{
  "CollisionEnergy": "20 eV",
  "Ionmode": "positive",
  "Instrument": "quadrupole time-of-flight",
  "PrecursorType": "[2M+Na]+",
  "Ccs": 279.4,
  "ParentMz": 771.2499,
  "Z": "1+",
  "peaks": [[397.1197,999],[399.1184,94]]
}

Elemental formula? C19H22N2O4S. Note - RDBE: 10.
